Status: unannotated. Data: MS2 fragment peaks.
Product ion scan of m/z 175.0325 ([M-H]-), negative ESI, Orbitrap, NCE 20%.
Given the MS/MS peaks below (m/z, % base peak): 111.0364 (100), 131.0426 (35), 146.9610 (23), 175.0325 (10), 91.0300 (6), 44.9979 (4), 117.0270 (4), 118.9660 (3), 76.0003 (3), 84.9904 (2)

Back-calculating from [M-H]-, 175.0325 + 1.0073 yields a neutral mass of 176.0398 Da.
How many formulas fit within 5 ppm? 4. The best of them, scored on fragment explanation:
C6H6F2N2O2 +0.2 ppm, 84%
C7H10FO2P -2.7 ppm, 79%
C11H9Cl +2.8 ppm, 0%
The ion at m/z 91.0300 discriminates the candidates: C6H6F2N2O2 gives C5H3N2-, while C7H10FO2P offers no subformula.
Fragment-based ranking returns C6H6F2N2O2; error = +0.2 ppm, RDBE = 4.
Explained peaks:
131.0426 C5H5F2N2-, loss of carbon dioxide (CO2)
117.0270 C4H3F2N2-, loss of C2H2O2
111.0364 C5H4FN2-, loss of CHFO2
91.0300 C5H3N2-, loss of CH2F2O2
44.9979 CHO2-, loss of C5H4F2N2
Substructure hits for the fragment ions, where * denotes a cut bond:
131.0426 *Cn1ccc(C(F)F)n1
117.0270 *n1ccc(C(F)F)n1
It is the C6H6F2N2O2 compound drawn as O=C(O)Cn1ccc(C(F)F)n1.
